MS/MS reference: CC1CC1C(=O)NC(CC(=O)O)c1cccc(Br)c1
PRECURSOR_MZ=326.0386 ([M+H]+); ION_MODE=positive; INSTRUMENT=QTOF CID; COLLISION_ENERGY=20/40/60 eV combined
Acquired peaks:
{"peak_mz": [77.039, 78.047, 83.050, 100.076, 102.047, 104.062, 156.965, 180.966, 183.977, 184.960, 208.960, 225.987, 226.970, 243.998, 266.018, 308.028, 326.039], "height": [5, 3, 100, 32, 10, 2, 13, 4, 79, 29, 14, 24, 8, 28, 40, 20, 13]}
CCS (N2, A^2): 170.0
